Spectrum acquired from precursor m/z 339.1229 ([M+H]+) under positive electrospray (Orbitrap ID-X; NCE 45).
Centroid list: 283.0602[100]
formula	C20H18O5
name	Dihydroalpinumisoflavone
smiles	CC1(C)CCc2c(cc3occ(-c4ccc(O)cc4)c(=O)c3c2O)O1
reported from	Erythrina variegata
